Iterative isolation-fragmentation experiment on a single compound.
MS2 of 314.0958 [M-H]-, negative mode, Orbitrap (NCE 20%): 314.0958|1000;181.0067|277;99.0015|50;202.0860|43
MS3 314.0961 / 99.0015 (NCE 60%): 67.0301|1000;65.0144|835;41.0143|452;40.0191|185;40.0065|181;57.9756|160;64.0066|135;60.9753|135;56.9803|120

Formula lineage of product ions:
C16H16N3O2S-, minus C13H13NO2 gives C3H3N2S-
Formula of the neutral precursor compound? C16H17N3O2S
SMILES: Cc1ccc(N2CC(C(=O)Nc3nccs3)CC2=O)c(C)c1
